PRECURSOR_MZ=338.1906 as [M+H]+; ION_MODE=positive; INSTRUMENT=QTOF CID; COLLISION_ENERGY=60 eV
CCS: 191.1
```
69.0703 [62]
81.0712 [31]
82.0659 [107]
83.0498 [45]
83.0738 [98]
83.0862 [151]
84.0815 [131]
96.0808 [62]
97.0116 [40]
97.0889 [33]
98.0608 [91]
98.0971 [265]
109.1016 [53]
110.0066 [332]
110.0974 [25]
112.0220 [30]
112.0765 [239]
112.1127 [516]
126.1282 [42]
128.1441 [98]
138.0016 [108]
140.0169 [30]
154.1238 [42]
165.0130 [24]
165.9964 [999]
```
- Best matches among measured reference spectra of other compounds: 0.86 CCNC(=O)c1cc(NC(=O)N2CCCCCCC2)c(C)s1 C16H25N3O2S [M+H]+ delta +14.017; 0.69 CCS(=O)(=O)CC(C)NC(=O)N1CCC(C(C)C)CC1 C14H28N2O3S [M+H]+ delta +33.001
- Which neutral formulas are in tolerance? C12H22F3N7O (-1.4 ppm), C15H21F2N7 (+2.0 ppm), C17H27N3O2S (+2.7 ppm), C17H24FN3O3 (+9.4 ppm); 30 CHNOPSFCl formulas within 10 ppm
- What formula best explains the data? C17H27N3O2S
- What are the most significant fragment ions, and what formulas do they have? 165.9964 C7H4NO2S+; 138.0016 C6H4NOS+; 112.1127 C7H14N+; 112.0765 C6H10NO+; 110.0066 C5H4NS+; 98.0971 C6H12N+; 84.0815 C5H10N+; 83.0862 C6H11+
- Which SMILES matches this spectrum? CCNC(=O)c1cc(NC(=O)N2CCC(C(C)C)CC2)c(C)s1
